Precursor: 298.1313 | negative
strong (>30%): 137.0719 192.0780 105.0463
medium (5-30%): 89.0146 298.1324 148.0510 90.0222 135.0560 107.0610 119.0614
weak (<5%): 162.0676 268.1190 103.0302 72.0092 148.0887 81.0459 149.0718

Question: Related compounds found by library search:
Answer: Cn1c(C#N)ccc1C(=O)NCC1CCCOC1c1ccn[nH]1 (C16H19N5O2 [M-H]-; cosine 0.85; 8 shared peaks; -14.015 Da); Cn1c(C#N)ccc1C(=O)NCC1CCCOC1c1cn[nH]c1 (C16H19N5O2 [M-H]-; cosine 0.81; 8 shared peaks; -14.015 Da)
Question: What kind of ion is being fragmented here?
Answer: [M-H]-
Question: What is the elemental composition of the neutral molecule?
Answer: C15H17N5O2
Question: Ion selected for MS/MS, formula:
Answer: C15H16N5O2-
Question: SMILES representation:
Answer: Cn1c(C#N)ccc1C(=O)NCC1CCOC1c1cn[nH]c1
Question: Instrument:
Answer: Bruker timsTOF Pro 2
Question: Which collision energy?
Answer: 20/40/60 eV combined
Question: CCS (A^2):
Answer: 172.6
